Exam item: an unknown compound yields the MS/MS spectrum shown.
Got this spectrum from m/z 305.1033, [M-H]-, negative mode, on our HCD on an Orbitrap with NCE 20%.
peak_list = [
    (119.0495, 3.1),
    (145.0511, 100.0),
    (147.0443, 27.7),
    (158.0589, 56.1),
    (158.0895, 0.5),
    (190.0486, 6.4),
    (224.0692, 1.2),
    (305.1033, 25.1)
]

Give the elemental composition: C17H14N4O2. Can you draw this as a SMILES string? c1coc(C(CNc2ncnc3cnccc23)c2ccco2)c1.
